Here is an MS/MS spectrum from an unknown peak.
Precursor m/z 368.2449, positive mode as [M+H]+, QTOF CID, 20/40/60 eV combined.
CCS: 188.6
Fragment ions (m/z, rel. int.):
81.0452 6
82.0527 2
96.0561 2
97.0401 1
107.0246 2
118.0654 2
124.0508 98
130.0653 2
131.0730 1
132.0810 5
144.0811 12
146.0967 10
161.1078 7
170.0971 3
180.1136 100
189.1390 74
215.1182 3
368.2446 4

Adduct [M+H]+ -> M = 368.2449 - 1.0073 = 367.2376 Da
Candidate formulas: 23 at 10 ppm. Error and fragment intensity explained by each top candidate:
C21H29N5O +1.1 ppm, 100%
C18H30FN5O2 -2.0 ppm, 98%
C19H34N3O2P -3.4 ppm, 98%
The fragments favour C21H29N5O (+1.1 ppm; RDBE 10).
Fragments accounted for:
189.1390 C12H17N2+, loss of C9H13N3O
180.1136 C9H14N3O+, loss of C12H16N2
146.0967 C10H12N+, loss of C11H18N4O
144.0811 C10H10N+, loss of C11H20N4O
124.0508 C5H6N3O+, loss of C16H24N2
Answer: C21H29N5O, CCC(C)n1ncc(NC(=O)N2CCCN3c4ccccc4CC3C2)c1C
Note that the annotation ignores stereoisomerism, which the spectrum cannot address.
